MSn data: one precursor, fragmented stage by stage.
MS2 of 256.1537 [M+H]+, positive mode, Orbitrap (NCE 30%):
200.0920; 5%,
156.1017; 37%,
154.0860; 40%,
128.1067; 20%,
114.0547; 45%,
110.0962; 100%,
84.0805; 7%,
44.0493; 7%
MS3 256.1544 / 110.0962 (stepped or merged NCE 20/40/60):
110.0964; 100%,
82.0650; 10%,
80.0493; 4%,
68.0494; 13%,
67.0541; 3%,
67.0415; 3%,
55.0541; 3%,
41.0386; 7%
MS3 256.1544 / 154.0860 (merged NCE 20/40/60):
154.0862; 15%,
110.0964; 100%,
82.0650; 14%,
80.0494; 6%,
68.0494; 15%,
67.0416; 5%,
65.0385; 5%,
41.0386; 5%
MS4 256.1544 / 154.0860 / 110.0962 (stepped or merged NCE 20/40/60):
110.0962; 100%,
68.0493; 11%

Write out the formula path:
C13H22NO4+, minus C6H10O4 gives C7H12N+
C13H22NO4+, minus C5H10O2 gives C8H12NO2+, minus CO2 gives C7H12N+
Assigned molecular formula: C13H21NO4
Please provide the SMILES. O=C(O)C1(CC=C)CCCN1C(=O)OC(C)(C)C
